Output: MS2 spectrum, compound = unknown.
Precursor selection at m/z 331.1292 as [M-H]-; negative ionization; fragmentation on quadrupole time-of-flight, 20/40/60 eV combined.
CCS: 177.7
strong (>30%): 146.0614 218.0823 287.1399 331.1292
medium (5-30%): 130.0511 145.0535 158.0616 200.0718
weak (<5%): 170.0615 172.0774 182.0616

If [M-H]- is correct, the neutral compound is 331.1292 + 1.0073 = 332.1365 Da.
Got 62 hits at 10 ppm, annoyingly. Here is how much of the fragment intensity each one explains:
C11H21N6O4P +0.9 ppm, 100%
C17H20N2O5 -2.2 ppm, 100%
C10H17FN8O4 +2.4 ppm, 100%
C13H16N8O3 +5.8 ppm, 100%
Equally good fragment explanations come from C17H20N2O5 and C13H16N8O3. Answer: C17H20N2O5, with -2.2 ppm error and RDBE 9.
Peak-by-peak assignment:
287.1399 C16H19N2O3-, loss of carbon dioxide (CO2)
218.0823 C12H12NO3-, loss of C5H7NO2
200.0718 C12H10NO2-, loss of C5H9NO3
158.0616 C10H8NO-, loss of C7H11NO4
146.0614 C9H8NO-, loss of C8H11NO4
145.0535 C9H7NO-, loss of C8H12NO4
130.0511 C5H8NO3-, loss of C12H11NO2
Possible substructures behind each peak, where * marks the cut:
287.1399 *C1COCCN1C(=O)CCCc1ccc2c(c1)CC(=O)N2
200.0718 *C(=O)CCCc1ccc2c(c1)CC(=O)N2
158.0616 *CCc1ccc2c(c1)CC(=O)N2
146.0614 *Cc1ccc2c(c1)CC(=O)N2
Compound: C(CCC(=O)N1CCOCC1C(=O)O)c1ccc2c(c1)CC(=O)N2; Formula: C17H20N2O5
Remember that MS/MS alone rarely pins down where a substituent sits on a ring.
